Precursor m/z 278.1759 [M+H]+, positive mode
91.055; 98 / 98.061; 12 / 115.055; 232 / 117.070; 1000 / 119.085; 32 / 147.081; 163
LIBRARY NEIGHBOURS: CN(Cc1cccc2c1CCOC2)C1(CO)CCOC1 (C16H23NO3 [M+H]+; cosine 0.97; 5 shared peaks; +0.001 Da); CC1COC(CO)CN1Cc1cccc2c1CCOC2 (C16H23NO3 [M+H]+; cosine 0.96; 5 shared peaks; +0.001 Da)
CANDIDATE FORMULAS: C9H23N7OS (+0.5 ppm), C16H23NO3 (+3.0 ppm), C14H20FN5 (-6.0 ppm), C11H24ClN5O (+6.1 ppm); 9 CHNOPSFCl formulas within 10 ppm
FORMULA: C16H23NO3
PRECURSOR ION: C16H24NO3+
SMILES: C1(CO)CC(OC)CN1Cc1cccc2c1CCOC2
INSTRUMENT: Bruker timsTOF Pro 2
COLLISION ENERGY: 40 eV
CCS: 163.8
